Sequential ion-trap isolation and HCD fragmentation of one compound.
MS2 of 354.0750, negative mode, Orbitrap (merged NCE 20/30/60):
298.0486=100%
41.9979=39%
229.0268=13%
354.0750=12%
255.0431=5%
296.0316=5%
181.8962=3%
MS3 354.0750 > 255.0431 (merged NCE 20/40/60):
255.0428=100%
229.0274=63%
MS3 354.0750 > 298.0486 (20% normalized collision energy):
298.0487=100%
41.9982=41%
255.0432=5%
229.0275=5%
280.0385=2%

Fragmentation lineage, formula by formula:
C17H13ClN5O2- -(C3H4O)-> C14H9ClN5O-
adduct	[M-H]-
formula	C17H14ClN5O2
smiles	O=c1c2cnc3nc(-c4ccc(Cl)cc4)nn3c2ccn1CCCO
